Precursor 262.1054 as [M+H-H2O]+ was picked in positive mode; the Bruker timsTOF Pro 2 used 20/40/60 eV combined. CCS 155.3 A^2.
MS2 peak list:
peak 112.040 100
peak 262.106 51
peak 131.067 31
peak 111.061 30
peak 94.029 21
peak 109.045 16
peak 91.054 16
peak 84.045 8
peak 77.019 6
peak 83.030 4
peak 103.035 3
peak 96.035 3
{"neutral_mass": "279.1082", "precursor_ion": "C12H15F3NO2+", "fragments": "131.067 C7H9F2+, 112.040 C5H6NO2+, 111.061 C7H8F+", "formula": "C12H16F3NO3", "rdbe": "4", "groups": "carboxylic acid, amide, trifluoromethyl", "smiles": "O=C(O)C1CC1C(=O)NC1CCCC(C(F)(F)F)C1"}
